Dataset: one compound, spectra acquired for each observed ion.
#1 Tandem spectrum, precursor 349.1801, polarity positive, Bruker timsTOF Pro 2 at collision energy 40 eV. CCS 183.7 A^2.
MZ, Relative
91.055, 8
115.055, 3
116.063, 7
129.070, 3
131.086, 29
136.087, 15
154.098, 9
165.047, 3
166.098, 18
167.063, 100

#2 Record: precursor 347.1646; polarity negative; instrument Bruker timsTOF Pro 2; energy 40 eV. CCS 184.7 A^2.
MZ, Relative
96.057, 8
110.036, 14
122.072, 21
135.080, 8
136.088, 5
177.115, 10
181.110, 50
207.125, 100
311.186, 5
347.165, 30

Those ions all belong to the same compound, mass 348.1728 from 349.1801 as [M+H]+, 348.1719 from 347.1646 as [M-H]-.
{"formula": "C18H25ClN4O", "fragments": "from the [M-H]- precursor, 207.125 C10H15N4O-; 181.110 C8H13N4O-; 177.115 C9H13N4-; 122.072 C6H8N3-; 110.036 C4H4N3O-", "smiles": "c1(C)nnc(C2OCCC2CNC(C)c2cc(C)c(C)cc2Cl)[nH]1"}
